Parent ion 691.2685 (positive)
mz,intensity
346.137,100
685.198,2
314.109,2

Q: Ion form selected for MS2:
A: [2M+H]+
Q: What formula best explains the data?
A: C15H18F3N3O3
Q: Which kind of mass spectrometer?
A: Bruker timsTOF Pro 2
Q: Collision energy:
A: 20 eV
Q: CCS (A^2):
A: 235.1
